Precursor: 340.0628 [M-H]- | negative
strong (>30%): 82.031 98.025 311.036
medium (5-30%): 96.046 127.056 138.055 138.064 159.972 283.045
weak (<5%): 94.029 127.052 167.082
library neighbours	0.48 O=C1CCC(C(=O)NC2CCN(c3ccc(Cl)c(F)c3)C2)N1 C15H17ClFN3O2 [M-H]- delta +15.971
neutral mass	341.0698
formula	C15H17Cl2N3O2
precursor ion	C15H16Cl2N3O2-
smiles	O=C(NC1CCN(c2ccc(Cl)cc2Cl)C1)C1CNC(=O)C1
instrument	Bruker timsTOF Pro 2
collision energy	40 eV
ccs	182.6
